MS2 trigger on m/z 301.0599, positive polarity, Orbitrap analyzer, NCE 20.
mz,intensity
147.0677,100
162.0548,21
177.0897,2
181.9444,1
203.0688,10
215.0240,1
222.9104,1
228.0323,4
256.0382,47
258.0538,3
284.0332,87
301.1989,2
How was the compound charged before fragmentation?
[M+H]+
Molecule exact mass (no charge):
300.0528
Give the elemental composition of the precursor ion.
C10H13N4O5S+
Main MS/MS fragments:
284.0332 C10H10N3O5S+; 258.0538 C9H12N3O4S+; 256.0382 C9H10N3O4S+; 228.0323 C9H10NO4S+; 203.0688 C10H9N3O2+; 147.0677 C9H9NO+
Which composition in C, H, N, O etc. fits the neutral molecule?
C10H12N4O5S
Translate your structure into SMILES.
CN1c2cc(O)c(N=NC(N)=O)cc2CC1S(=O)(=O)O
Compound:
Carbazochrome sulfonic acid
